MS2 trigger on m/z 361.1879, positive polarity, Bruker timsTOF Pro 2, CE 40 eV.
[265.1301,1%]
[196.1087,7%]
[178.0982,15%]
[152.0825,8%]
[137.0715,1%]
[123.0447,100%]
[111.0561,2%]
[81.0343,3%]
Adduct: [M+H]+
Neutral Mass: 360.1798
Formula: C18H24N4O4
Smiles: Cc1cc(C(=O)N2CCOC(CN(C)c3nccn(C)c3=O)C2)c(C)o1
